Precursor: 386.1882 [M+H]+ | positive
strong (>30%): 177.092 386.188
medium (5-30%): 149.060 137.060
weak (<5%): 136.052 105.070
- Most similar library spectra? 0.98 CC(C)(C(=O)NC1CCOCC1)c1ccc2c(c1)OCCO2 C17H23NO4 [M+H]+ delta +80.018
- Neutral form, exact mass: 385.1802
- Empirical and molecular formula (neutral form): C21H24FN3O3
- Major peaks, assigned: 177.092 C11H13O2+; 149.060 C9H9O2+; 137.060 C8H9O2+
- SMILES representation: CC(C)(C(=O)NC1CCN(c2ncccc2F)C1)c1ccc2c(c1)OCCO2
- Which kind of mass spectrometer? Bruker timsTOF Pro 2
- Which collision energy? 20/40/60 eV combined
- Collision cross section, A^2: 191.6
